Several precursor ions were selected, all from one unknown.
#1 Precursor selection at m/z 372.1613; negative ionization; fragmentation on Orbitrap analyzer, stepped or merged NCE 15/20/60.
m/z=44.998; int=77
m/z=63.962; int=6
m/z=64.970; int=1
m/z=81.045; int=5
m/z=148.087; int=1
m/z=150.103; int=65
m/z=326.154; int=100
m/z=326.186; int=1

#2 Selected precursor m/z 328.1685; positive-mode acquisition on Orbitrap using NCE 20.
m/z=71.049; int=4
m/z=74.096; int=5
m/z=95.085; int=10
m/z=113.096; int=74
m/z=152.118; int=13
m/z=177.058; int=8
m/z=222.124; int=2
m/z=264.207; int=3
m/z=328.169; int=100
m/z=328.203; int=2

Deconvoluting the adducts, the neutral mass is 327.1631 from 372.1613 as [M+HCOO]-; 327.1612 from 328.1685 as [M+H]+.
formula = C15H25N3O3S
fragments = from the [M+HCOO]- precursor, 326.154 C15H24N3O3S-, 150.103 C8H12N3-, 81.045 C4H5N2-, 63.962 O2S-
smiles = c1(C2CCCN(S(=O)(=O)CCC3CCCOC3)C2)ccn[nH]1
